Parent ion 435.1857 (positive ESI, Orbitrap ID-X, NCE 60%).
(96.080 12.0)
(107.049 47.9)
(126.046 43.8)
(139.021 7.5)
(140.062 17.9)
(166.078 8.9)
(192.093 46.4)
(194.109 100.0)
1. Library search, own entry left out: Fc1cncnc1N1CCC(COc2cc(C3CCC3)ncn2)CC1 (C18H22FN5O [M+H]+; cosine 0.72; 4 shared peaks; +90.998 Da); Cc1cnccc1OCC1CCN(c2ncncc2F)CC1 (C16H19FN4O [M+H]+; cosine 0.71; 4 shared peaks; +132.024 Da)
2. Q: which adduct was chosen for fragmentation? [M+H]+
3. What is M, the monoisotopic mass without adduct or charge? 434.1788
4. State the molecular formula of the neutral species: C21H27FN4O3S
5. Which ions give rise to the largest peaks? 194.109 C10H13FN3+; 192.093 C10H11FN3+; 166.078 C8H9FN3+; 140.062 C6H7FN3+; 139.021 C7H7OS+; 126.046 C5H5FN3+; 107.049 C7H7O+; 96.080 C6H10N+
6. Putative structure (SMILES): CC(C)S(=O)(=O)c1ccc(CC(=O)NCC2CCN(c3ncc(F)cn3)CC2)cc1
